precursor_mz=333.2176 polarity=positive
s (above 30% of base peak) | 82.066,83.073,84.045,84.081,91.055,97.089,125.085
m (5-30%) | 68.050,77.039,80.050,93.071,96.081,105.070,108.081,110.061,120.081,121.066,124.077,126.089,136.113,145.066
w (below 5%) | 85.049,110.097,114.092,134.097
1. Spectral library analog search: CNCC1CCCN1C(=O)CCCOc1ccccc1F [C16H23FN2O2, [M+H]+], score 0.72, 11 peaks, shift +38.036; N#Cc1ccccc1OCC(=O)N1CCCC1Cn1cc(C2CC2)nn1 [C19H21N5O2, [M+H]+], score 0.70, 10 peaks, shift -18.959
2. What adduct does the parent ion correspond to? [M+H]+
3. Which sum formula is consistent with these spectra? C19H28N2O3
4. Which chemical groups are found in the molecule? amide, methoxy, tertiary amine, benzene ring, pyrrolidine
5. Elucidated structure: COC1CC(CN2CCCC2)N(C(=O)COc2cccc(C)c2)C1
6. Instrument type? Bruker timsTOF Pro 2
7. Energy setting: 60 eV
8. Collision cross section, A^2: 178.7
